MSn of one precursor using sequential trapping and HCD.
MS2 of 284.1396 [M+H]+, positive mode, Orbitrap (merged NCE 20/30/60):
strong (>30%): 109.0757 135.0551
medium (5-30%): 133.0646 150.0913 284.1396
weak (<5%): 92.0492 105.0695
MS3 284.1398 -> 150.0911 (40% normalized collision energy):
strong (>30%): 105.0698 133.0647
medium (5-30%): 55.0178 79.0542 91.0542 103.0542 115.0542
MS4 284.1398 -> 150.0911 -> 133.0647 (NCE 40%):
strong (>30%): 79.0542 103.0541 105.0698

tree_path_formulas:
C16H18N3O2+ -(C7H6N2O)-> C9H12NO+ -(H3N)-> C9H9O+
Question: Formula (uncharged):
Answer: C16H17N3O2
Question: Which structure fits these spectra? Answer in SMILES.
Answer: Cc1cnccc1NC(=O)NC1c2ccccc2CC1O
